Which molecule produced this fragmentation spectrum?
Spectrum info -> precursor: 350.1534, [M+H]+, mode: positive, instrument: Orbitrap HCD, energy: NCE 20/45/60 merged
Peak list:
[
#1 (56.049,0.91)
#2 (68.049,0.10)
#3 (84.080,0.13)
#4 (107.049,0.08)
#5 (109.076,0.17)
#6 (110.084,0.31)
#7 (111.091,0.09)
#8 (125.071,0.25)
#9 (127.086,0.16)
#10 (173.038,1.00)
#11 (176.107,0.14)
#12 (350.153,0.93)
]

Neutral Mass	349.1460
Precursor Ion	C17H24N3O3S+
Fragments	176.107 C11H14NO+; 173.038 C6H9N2O2S+; 110.084 C6H10N2+; 109.076 C6H9N2+; 56.049 C3H6N+
Formula	C17H23N3O3S
Smiles	Cc1nn(C)c(C)c1S(=O)(=O)N1CCC(c2ccc(O)cc2)CC1
